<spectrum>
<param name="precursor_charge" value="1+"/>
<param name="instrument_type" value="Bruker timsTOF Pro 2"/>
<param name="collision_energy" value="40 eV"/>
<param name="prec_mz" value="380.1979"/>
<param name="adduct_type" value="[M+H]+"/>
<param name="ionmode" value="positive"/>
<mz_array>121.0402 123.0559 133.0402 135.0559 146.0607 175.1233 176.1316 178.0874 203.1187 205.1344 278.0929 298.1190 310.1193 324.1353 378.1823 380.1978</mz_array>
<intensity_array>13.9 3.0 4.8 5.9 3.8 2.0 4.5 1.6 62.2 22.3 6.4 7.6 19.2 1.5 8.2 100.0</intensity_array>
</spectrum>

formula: C22H25N3O3
fragments: 310.1193 C17H16N3O3+, 298.1190 C16H16N3O3+, 205.1344 C12H17N2O+, 203.1187 C12H15N2O+, 121.0402 C6H5N2O+
smiles: COC(=O)c1ccc2c(c1)CCN2C(=O)c1ccc(N2CCCCCC2)nc1
